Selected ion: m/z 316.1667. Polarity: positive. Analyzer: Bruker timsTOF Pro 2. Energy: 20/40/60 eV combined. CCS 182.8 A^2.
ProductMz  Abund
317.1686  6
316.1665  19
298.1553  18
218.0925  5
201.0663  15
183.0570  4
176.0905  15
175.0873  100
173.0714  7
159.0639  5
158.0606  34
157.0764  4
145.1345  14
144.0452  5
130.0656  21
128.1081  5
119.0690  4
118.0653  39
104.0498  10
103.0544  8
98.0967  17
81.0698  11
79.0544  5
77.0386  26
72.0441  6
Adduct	[M+H]+
Formula	C17H21N3O3
Smiles	O=C(NCc1cc(-c2ccccc2)no1)NC1CCC(O)CC1
